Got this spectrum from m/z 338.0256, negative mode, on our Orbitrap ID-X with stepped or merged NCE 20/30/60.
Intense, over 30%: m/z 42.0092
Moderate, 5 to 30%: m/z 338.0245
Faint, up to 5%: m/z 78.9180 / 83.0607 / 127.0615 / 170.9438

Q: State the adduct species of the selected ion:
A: [M-H]-
Q: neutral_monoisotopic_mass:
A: 339.0331
Q: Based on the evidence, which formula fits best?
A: C12H14BrN5O2
Q: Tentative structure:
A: CCCn1nnnc1NC(=O)COc1ccc(Br)cc1
